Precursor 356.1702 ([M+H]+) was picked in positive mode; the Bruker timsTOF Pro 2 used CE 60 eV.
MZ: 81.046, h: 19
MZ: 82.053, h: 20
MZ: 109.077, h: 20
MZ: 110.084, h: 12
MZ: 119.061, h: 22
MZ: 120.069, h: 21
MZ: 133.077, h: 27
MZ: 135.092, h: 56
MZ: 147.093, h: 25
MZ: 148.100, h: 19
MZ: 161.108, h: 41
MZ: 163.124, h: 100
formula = C16H20F3N5O
smiles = CCn1ccnc1C(Nc1nccc(C(F)(F)F)n1)C1CCOCC1
name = N-[(1-ethyl-1H-imidazol-2-yl)(oxan-4-yl)methyl]-4-(trifluoromethyl)pyrimidin-2-amine
